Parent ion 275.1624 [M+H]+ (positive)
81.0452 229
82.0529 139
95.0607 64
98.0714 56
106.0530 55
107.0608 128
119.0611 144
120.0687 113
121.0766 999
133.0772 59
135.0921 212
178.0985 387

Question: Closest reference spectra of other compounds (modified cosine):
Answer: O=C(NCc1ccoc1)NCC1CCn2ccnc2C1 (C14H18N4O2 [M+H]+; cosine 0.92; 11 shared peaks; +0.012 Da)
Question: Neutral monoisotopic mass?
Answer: 274.1542
Question: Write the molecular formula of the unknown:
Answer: C13H18N6O
Question: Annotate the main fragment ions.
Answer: 178.0985 C9H12N3O+; 121.0766 C7H9N2+; 81.0452 C4H5N2+
Question: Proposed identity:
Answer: 1-({5H,6H,7H,8H-imidazo[1,2-a]pyridin-7-yl}methyl)-3-(1-methyl-1H-pyrazol-3-yl)urea
Question: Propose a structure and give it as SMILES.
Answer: Cn1ccc(NC(=O)NCC2CCn3ccnc3C2)n1
Question: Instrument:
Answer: Bruker timsTOF Pro 2
Question: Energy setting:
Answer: 60 eV
Question: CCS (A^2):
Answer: 163.0
